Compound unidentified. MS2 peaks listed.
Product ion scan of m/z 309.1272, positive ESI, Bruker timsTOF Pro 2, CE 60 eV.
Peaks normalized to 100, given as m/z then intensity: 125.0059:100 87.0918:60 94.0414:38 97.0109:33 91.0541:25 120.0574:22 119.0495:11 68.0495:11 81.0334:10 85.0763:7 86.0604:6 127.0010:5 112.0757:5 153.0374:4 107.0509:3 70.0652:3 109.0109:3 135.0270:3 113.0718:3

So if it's [M+H]+, the molecule itself is 309.1272 - 1.0073 = 308.1199 Da.
Considering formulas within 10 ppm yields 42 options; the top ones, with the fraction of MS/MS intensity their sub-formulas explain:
C15H20N2O3S +1.5 ppm, 97%
C12H21FN2O4S -2.2 ppm, 94%
C9H21N6O2PS +4.8 ppm, 97%
C8H17FN8O2S +6.5 ppm, 98%
C13H19F3N2OS +9.4 ppm, 97%
Fragment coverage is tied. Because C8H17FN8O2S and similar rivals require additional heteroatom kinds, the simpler C15H20N2O3S is chosen (+1.5 ppm; RDBE 7).
Breaking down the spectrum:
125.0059 C6H5OS+, loss of C9H16N2O2
97.0109 C5H5S+, loss of C10H16N2O3
94.0414 C6H6O+, loss of C9H15N2O2S
87.0918 C4H11N2+, loss of C11H10O3S
68.0495 C4H6N+, loss of C11H15NO3S
Observed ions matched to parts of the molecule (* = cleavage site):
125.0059 *Sc1ccc(O)cc1
94.0414 *c1ccc(O)cc1
87.0918 *N1CCN(*)CC1
Annotated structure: 1-(4-acetylpiperazin-1-yl)-2-[(4-hydroxyphenyl)sulfanyl]propan-1-one (C15H20N2O3S), CC(=O)N1CCN(C(=O)C(C)Sc2ccc(O)cc2)CC1
